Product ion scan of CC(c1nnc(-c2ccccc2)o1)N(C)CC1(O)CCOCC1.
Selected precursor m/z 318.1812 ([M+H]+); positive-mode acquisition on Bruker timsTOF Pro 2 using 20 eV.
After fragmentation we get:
mz | Rel. Int. | Annotation
---: | ---: | ---:
154.123 | 100 | C9H16NO+
318.181 | 49 | C17H24N3O3+
222.124 | 27 | C11H16N3O2+
190.086 | 22 | 
233.129 | 21 | 
97.065 | 12 | C6H9O+
105.034 | 12 | 
162.092 | 8 | 
128.107 | 4 | C7H14NO+
155.121 | 2 | 
